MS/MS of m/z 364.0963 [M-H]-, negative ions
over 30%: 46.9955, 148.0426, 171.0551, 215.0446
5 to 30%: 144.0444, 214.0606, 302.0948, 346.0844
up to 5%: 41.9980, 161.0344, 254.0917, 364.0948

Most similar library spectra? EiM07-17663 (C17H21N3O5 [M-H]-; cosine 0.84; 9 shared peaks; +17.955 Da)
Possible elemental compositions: C13H17F2N3O7 (+0.3 ppm), C16H19N3O5S (-2.6 ppm), C20H11N7O (+2.9 ppm), C16H16F5NO3 (-4.0 ppm), C11H23Cl2F2N5S (+4.5 ppm); 54 CHNOPSFCl formulas within 5 ppm
State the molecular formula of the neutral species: C16H19N3O5S
Which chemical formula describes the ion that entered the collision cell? C16H18N3O5S-
Loss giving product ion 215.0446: C5H11NO2S
Class-specific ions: 41.9980 = cyanate
What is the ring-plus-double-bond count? 9
Canonical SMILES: CSCCC(NC(=O)C(C)n1c(=O)[nH]c2ccccc2c1=O)C(=O)O
Can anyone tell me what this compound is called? EiM07-17664
Which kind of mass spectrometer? Orbitrap ID-X
CE: merged NCE 20/30/60
